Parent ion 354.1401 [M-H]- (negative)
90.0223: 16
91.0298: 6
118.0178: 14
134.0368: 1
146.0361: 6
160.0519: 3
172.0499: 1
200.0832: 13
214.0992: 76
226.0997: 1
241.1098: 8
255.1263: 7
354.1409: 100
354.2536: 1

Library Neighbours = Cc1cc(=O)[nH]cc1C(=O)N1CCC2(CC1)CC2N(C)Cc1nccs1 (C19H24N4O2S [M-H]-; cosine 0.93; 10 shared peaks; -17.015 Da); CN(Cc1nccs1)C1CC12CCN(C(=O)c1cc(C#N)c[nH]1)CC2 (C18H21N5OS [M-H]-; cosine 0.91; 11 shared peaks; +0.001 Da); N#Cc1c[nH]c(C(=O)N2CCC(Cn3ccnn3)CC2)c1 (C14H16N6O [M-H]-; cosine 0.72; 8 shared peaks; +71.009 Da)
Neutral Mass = 355.1467
Formula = C18H21N5OS
Fragments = 255.1263 C14H15N4O-; 241.1098 C13H13N4O-; 214.0992 C12H12N3O-; 200.0832 C11H10N3O-; 146.0361 C7H4N3O-; 91.0298 C5H3N2-; 90.0223 C5H2N2-
Smiles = CN(Cc1nccs1)C1CC12CCN(C(=O)c1c[nH]c(C#N)c1)CC2
Instrument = Bruker timsTOF Pro 2
Collision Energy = 20/40/60 eV combined
Ccs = 195.3
